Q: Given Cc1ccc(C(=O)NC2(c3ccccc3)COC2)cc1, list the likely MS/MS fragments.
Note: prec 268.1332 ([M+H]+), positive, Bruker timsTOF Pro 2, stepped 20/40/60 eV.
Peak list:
268.134: 48 C17H18NO2+;
133.066: 6 C9H9O+;
119.050: 100 C8H7O+;
118.066: 13 C8H8N+;
105.071: 8 C8H9+;
103.055: 6 C8H7+;
91.055: 54 C7H7+;
77.040: 7 C6H5+
CCS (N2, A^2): 163.2
